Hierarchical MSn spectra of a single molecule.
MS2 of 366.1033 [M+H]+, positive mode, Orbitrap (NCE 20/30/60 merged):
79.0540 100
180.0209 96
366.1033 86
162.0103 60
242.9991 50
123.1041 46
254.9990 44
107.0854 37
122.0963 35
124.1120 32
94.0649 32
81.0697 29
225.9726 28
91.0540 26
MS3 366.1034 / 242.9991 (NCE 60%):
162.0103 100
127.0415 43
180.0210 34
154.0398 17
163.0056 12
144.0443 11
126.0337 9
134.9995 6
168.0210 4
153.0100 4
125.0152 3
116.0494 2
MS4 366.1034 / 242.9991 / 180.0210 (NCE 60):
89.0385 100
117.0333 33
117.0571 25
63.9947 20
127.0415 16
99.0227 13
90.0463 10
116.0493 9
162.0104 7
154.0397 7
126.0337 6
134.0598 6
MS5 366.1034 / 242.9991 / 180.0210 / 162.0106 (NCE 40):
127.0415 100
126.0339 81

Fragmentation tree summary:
C17H21ClN3O2S+, minus C8H13N gives C9H8ClN2O2S+
{"formula": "C17H20ClN3O2S", "smiles": "NCC1CN(S(=O)(=O)c2cccc3c(Cl)ccnc23)C2(CCC2)C1"}
